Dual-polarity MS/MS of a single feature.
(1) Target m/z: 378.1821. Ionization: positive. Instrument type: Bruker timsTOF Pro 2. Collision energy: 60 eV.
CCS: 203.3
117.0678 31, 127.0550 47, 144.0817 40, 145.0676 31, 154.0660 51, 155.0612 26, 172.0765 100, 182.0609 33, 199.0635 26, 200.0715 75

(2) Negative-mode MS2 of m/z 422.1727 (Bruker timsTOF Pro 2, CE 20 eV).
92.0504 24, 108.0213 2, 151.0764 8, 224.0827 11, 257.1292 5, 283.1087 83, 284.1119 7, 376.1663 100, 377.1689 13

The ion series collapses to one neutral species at 377.1748 from 378.1821 as [M+H]+, 377.1745 from 422.1727 as [M+HCOO]-.
Question: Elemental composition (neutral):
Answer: C22H23N3O3
Question: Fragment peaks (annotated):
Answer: from the [M+H]+ precursor, 200.0715 C12H10NO2+, 182.0609 C12H8NO+, 172.0765 C11H10NO+, 154.0660 C11H8N+, 144.0817 C10H10N+
Question: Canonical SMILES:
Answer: c1cc(Oc2ncccc2CNC(=O)Nc2ccccc2)ccc1OCCC
Question: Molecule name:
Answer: 1-phenyl-3-{[2-(4-propoxyphenoxy)pyridin-3-yl]methyl}urea
